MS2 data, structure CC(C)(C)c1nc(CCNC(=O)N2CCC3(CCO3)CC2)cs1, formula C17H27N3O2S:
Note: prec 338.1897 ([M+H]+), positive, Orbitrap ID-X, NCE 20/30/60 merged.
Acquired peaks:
         idx          M/Z       I(rel)
======================================
           1     211.0901          100
           2     168.0841           43
           3     128.1068           21
           4     112.0213           14
           5     153.0605           14
           6     338.1889           13
           7     142.1225            4
           8     180.0456            4
           9      42.0337            3
          10      85.0103            3
          11     186.0913            3
          12     185.1284            3
          13      91.0540            3
          14     130.0648            3
          15      56.0493            2
          16      93.0696            2
